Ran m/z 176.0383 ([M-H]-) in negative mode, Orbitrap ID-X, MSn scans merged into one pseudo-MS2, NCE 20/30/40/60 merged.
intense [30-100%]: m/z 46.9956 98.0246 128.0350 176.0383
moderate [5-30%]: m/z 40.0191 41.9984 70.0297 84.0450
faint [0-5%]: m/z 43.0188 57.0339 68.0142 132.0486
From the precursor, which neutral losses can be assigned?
CH4S (methanethiol) to 128.0350
Which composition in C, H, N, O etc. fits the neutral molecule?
C6H11NO3S
Q: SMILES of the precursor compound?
N(C=O)C(CCSC)C(=O)O
Common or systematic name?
N-formyl-L-methionine
